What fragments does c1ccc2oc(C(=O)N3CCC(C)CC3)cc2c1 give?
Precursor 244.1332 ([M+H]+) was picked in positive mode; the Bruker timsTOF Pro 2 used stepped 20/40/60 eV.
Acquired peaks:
# dominant
145.029 / 244.134
# intermediate
89.039 / 126.092
# minor
83.086
